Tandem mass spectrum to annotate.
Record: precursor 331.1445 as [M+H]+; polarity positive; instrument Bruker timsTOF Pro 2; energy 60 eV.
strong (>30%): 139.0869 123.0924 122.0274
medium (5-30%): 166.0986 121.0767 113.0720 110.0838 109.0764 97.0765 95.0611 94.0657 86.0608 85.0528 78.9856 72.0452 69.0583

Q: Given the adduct [M+H]+, what is the neutral mass? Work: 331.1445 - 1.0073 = 330.1372 Da.
Candidate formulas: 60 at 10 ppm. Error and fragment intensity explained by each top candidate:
C12H20FN6O2P +0.9 ppm, 100%
C18H19FN2O3 -2.3 ppm, 94%
C9H21F2N6O3P -2.6 ppm, 97%
C13H22N4O4S +3.2 ppm, 100%
Tied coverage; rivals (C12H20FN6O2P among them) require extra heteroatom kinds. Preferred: C13H22N4O4S, +3.2 ppm, RDBE 5.
Sub-formulas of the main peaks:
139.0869 C7H11N2O+, loss of C6H12N2O3S
123.0924 C7H11N2+, loss of C6H12N2O4S
122.0274 C3H8NO2S+, loss of C10H15N3O2
110.0838 C6H10N2+, loss of C7H13N2O4S
109.0764 C6H9N2+, loss of C7H14N2O4S
97.0765 C5H9N2+, loss of C8H14N2O4S
86.0608 C4H8NO+, loss of C9H15N3O3S
78.9856 CH3O2S+, loss of C12H20N4O2
72.0452 C3H6NO+, loss of C10H17N3O3S
Annotated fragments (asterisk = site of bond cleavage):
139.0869 *OCC(*)c1c(C)n[nH]c1C
123.0924 *CC(*)c1c(C)n[nH]c1C
122.0274 *CN(C)S(C)(=O)=O
110.0838 *C(*)c1c(C)n[nH]c1C
The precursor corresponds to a C13H22N4O4S species with structure Cc1n[nH]c(C)c1C1COCCN1C(=O)CN(C)S(C)(=O)=O.
